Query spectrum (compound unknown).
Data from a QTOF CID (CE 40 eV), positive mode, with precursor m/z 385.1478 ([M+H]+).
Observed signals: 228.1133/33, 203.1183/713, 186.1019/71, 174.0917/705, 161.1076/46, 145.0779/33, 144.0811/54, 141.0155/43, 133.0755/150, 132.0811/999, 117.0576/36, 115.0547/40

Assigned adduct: [M+H]+. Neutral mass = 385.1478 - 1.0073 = 384.1405 Da.
Mass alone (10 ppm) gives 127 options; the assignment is C20H18F2N4O2, error +1.9 ppm, RDBE 13.
Fragment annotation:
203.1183 C12H15N2O+, loss of C8H4F2N2O
186.1019 C11H12N3+, loss of C9H7F2NO2
174.0917 C11H12NO+, loss of C9H7F2N3O
161.1076 C10H13N2+, loss of C10H6F2N2O2
144.0811 C10H10N+, loss of C10H9F2N3O2
133.0755 C8H9N2+, loss of C12H10F2N2O2
132.0811 C9H10N+, loss of C11H9F2N3O2
115.0547 C9H7+, loss of C11H12F2N4O2
Annotation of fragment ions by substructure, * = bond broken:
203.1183 *CN1CCc2c(cccc2NC(C)=O)C1
174.0917 *CCc1c(C*)cccc1NC(C)=O
161.1076 *CN1CCc2c(cccc2N*)C1
144.0811 *CN1CCc2c(*)cccc2C1
Solution: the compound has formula C20H18F2N4O2 and SMILES C1Cc2c(cccc2NC(C)=O)CN1Cc1noc(-c2ccc(F)cc2F)n1.
